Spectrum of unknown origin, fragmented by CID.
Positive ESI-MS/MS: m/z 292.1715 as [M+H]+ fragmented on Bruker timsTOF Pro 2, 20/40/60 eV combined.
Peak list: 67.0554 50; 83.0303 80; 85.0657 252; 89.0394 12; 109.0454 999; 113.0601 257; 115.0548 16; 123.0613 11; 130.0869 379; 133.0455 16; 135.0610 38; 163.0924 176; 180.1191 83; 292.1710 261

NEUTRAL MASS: 291.1635
PRECURSOR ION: C17H23FNO2+
DIAGNOSTIC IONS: 109.0454 = fluorobenzyl
FORMULA: C17H22FNO2
SMILES: O=C(NC1(Cc2cccc(F)c2)CCC1)C1CCOCC1
